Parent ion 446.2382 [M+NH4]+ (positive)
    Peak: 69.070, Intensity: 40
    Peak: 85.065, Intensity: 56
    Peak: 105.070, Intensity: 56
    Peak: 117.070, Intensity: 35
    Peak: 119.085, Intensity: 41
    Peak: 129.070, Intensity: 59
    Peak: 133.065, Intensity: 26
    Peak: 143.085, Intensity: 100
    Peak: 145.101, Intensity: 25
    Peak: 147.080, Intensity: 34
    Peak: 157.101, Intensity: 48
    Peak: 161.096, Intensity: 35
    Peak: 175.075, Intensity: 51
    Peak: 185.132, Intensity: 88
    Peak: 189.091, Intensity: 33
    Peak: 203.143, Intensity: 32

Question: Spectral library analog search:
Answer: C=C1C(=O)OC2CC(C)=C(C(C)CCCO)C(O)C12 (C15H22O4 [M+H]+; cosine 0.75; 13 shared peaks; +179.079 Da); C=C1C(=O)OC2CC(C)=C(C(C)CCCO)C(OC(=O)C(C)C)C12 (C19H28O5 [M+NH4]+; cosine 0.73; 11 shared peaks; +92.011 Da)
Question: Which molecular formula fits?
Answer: C21H32O9
Question: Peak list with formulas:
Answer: 185.132 C14H17+, 143.085 C11H11+, 129.070 C10H9+
Question: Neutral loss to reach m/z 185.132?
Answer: C7H19NO9
Question: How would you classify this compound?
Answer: Prenol lipids / Terpene lactones
Question: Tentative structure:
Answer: C=C1C(=O)OC2CC(C)=C(C(C)CCCOC3OC(CO)C(O)C(O)C3O)C(O)C12
Question: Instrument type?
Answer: Orbitrap ID-X
Question: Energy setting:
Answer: 60% (normalized)
